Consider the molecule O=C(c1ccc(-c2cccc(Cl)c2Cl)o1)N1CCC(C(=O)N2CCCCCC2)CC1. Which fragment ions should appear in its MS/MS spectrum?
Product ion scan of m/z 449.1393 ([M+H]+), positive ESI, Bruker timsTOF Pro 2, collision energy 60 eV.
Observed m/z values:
m/z 100.112 (I=0.22) [C6H14N+]
m/z 182.977 (I=1.00) [C9H5Cl2+]
m/z 194.155 (I=0.19) [C12H20NO+]
m/z 238.967 (I=0.90) [C11H5Cl2O2+]
